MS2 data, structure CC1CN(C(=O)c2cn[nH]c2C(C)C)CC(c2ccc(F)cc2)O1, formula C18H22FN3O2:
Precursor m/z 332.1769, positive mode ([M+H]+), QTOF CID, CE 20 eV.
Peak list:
s (>30%): [332.1771 [C18H23FN3O2+], 137.0711 [C7H9N2O+]]
m (5-30%): [231.1294, 196.1134 [C11H15FNO+], 178.1029 [C11H13FN+]]
w (<5%): [314.1665 [C18H21FN3O+], 123.0245 [C7H4FO+]]
